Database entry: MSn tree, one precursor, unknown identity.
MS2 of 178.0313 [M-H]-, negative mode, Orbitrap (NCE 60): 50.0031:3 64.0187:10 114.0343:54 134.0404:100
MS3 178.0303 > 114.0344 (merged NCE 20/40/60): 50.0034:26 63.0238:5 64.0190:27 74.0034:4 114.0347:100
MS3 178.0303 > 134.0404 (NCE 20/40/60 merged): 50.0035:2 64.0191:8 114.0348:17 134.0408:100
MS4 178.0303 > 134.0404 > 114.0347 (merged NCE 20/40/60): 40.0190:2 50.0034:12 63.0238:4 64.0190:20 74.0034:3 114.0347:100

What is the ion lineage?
C9H5FNO2- -(CHFO2)-> C8H4N-
C9H5FNO2- -(CO2)-> C8H5FN- -(FH)-> C8H4N-
Give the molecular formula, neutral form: C9H6FNO2. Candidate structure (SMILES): O=C(O)c1c[nH]c2ccc(F)cc12.
